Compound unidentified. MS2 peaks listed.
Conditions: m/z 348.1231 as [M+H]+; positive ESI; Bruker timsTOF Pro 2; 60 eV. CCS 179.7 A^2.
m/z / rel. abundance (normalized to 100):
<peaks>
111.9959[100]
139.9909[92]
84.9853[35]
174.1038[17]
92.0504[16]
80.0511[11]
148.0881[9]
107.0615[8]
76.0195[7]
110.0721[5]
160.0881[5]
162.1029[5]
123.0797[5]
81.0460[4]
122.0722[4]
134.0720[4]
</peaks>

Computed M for [M+H]+: 348.1231 - 1.0073 = 347.1158
Formula: C16H18ClN5O2, +2.7 ppm, RDBE 10 (one of 78 candidates at 10 ppm).
Diagnostic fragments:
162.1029 C9H12N3+, loss of C7H7ClN2O2
139.9909 C6H3ClNO+, loss of C10H16N4O
134.0720 C7H8N3+, loss of C9H11ClN2O2
111.9959 C5H3ClN+, loss of C11H16N4O2
110.0721 C5H8N3+, loss of C11H11ClN2O2
92.0504 C6H6N+, loss of C10H13ClN4O2
80.0511 C5H6N+, loss of C11H13ClN4O2
76.0195 C5H2N+, loss of C11H17ClN4O2
These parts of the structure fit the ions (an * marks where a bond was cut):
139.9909 *C(=O)c1ccncc1Cl
134.0720 *CC(*)c1nc(C2CC2)n[nH]1
111.9959 *c1ccncc1Cl
110.0721 *c1nc(C2CC2)n[nH]1
Hence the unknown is O=C(NCC1CCC(c2nc(C3CC3)n[nH]2)O1)c1ccncc1Cl, corresponding to C16H18ClN5O2.
